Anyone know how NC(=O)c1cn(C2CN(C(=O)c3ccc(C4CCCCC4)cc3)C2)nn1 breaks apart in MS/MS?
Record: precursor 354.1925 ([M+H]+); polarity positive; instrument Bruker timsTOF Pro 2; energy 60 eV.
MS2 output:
91.0545: 70 <C7H7+> / 105.0337: 15 <C7H5O+> / 105.0704: 16 <C8H9+> / 115.0546: 10 <C9H7+> / 117.0705: 26 <C9H9+> / 131.0860: 15 <C10H11+> / 159.1174: 7 <C12H15+> / 187.1131: 100 <C13H15O+>
CCS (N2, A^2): 200.6
